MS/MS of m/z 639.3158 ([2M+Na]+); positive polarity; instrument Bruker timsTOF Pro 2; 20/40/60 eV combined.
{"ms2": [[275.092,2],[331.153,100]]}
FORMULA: C18H20N4O
PRECURSOR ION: C36H40N8NaO2+
FRAGMENTS: 331.153 C18H20N4NaO+
SMILES: CC(C)(C)n1nc(C(=O)Nc2ccccc2C#N)cc1C1CC1
NAME: 1-tert-butyl-N-(2-cyanophenyl)-5-cyclopropyl-1H-pyrazole-3-carboxamide
